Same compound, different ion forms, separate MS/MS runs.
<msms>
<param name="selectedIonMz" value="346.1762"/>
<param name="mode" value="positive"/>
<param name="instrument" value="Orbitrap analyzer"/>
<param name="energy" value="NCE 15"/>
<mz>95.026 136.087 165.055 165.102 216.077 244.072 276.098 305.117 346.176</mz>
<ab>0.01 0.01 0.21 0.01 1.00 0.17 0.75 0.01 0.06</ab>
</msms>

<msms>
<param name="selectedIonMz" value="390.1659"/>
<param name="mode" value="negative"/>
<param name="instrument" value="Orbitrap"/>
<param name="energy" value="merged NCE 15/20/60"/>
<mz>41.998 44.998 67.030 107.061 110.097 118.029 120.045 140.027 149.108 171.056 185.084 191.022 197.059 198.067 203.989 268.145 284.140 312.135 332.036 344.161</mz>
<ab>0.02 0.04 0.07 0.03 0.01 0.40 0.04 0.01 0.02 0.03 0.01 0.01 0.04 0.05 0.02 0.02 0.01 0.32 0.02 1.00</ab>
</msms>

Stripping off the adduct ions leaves 345.1689 from 346.1762 as [M+H]+, 345.1677 from 390.1659 as [M+HCOO]-.
1. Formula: C18H23N3O4
2. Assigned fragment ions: from the [M+H]+ precursor, 276.098 C13H14N3O4+; 244.072 C12H10N3O3+; 216.077 C11H10N3O2+; 165.055 C9H9O3+
3. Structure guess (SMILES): CCC(CC)n1nccc1C(=O)NC(C(=O)OC)c1cccc(O)c1
